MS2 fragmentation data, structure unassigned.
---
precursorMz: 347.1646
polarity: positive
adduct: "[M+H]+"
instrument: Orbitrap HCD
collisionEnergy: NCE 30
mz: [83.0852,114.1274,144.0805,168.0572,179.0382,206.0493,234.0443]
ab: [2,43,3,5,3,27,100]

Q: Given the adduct [M+H]+, what is the neutral mass? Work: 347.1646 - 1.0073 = 346.1573 Da.
Of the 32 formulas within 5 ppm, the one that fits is C16H22N6OS (-0.7 ppm, RDBE 9).
Explaining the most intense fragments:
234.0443 C9H8N5OS+, loss of C7H15N
206.0493 C8H8N5S+, loss of C8H15NO
114.1274 C7H16N+, loss of C9H7N5OS
Bond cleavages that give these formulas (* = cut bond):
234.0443 *C(c1cnn(C)c1)c1sc2ncnn2c1O
114.1274 *N(C)C1CCCCC1
Taken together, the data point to 5-[[cyclohexyl(methyl)amino](1-methyl-1H-pyrazol-4-yl)methyl][1,3]thiazolo[3,2-b][1,2,4]triazol-6-ol (C16H22N6OS; CN(C1CCCCC1)C(c1cnn(C)c1)c1sc2ncnn2c1O).
